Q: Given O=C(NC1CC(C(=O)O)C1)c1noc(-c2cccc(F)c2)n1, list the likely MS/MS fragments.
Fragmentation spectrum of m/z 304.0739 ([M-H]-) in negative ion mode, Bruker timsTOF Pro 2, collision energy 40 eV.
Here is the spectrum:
**30-100%** 163.032
**5-30%** 95.031 / 120.025
